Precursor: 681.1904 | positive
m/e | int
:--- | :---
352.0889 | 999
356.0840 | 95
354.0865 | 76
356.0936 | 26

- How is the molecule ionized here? [2M+Na]+
- Neutral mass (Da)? 329.0998
- Candidate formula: C17H16FN3OS
- Instrument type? Bruker timsTOF Pro 2
- CE: 20 eV
- CCS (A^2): 247.5
